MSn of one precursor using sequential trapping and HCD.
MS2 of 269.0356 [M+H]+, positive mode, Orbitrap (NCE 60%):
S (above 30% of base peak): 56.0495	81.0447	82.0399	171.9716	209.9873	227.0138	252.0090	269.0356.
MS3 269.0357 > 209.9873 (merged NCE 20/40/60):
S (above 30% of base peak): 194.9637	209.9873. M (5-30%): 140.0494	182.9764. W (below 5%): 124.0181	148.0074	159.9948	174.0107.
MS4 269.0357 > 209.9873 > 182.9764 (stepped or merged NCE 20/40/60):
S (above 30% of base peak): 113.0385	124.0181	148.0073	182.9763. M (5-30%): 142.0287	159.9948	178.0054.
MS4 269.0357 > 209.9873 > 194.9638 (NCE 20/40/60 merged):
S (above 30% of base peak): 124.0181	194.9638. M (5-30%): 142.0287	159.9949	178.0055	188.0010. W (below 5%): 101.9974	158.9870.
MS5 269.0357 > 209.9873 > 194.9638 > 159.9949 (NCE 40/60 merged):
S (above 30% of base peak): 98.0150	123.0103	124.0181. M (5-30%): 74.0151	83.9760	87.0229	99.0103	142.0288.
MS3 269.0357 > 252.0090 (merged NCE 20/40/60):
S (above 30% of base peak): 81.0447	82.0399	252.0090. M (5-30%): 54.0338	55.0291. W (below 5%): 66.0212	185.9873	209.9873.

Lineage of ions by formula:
C11H11Cl2N4+ -(CH5N3)-> C10H6Cl2N+ -(CHN)-> C9H5Cl2+
C11H11Cl2N4+ -(CH5N3)-> C10H6Cl2N+ -(CH3)-> C9H3Cl2N+ -(Cl)-> C9H3ClN+
C11H11Cl2N4+ -(H3N)-> C11H8Cl2N3+
- Suggest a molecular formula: C11H10Cl2N4
- Structure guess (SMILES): CNc1cc(-c2cccc(Cl)c2Cl)nc(N)n1
